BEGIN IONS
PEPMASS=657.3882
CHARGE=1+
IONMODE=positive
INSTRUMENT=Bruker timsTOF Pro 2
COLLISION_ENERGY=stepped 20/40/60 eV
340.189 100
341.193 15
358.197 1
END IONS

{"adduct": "[2M+Na]+", "formula": "C19H27NO3", "precursor_ion": "C38H54N2NaO6+", "rdbe": "7"}
